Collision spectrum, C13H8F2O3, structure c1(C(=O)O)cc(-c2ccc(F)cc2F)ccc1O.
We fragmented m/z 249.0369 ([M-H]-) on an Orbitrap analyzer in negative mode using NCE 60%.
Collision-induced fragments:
minor (0-5%): 41.0028 137.0390 159.0243 177.0511 [C11H7F2-]. intermediate (5-30%): 93.0340 [C6H5O-] 151.0357 157.0451 [C11H6F-] 165.0337 [C12H5O-] 179.0305 185.0398 [C12H6FO-]. dominant (30-100%): 205.0460 [C12H7F2O-].
